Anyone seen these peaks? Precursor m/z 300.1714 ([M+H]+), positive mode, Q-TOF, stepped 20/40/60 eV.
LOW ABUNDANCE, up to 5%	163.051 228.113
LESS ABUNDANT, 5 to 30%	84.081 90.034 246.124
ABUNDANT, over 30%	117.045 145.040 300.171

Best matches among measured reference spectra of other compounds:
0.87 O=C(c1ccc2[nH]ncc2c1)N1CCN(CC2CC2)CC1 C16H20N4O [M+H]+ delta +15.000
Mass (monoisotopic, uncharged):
299.1634
Which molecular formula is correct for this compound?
C17H21N3O2
Interpret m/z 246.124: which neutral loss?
C4H6
Groups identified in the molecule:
amide; benzene ring; piperidine; imidazole
Molecular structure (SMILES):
O=C(c1cccc2[nH]cnc12)N1CCCC(OCC2CC2)C1
